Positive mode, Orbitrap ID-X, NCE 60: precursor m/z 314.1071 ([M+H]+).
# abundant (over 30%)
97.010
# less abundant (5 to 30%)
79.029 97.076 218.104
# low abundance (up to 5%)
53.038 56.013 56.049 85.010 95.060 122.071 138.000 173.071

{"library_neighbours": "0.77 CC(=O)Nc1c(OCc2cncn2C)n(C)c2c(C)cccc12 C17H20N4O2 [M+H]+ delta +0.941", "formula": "C15H15N5OS", "smiles": "C(=O)(NCc1cccs1)c1ccc(-n2nc(C)cc2C)nn1"}
